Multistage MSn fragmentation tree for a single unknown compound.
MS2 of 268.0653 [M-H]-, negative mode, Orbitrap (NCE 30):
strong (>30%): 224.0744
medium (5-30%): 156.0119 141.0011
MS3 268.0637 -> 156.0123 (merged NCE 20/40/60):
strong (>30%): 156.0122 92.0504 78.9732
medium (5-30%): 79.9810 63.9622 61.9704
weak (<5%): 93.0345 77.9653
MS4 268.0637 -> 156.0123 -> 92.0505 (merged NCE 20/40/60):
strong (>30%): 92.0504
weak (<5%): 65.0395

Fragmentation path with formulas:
C12H14NO4S- -(C6H8O2)-> C6H6NO2S- -(O2S)-> C6H6N-
formula	C12H15NO4S
smiles	O=C(O)C1CCCN(S(=O)(=O)c2ccccc2)C1
